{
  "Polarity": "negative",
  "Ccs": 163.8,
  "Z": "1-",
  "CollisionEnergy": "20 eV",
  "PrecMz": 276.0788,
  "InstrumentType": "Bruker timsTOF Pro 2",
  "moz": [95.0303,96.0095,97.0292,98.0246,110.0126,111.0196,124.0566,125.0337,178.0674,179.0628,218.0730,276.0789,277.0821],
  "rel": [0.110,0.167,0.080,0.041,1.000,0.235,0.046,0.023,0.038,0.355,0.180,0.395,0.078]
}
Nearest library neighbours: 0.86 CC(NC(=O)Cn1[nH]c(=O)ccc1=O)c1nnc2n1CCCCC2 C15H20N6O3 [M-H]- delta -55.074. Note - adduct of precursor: [M-H]-. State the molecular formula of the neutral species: C13H12FN3O3. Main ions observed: 124.0566 C7H7FN-; 110.0126 C4H2N2O2-; 96.0095 C4H2NO2-; 95.0303 C6H4F-. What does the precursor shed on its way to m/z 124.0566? C6H4N2O3. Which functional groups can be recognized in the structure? amide, benzene ring, aryl fluoride. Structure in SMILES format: c1cc(F)cc(CNC(=O)Cn2[nH]c(=O)ccc2=O)c1.
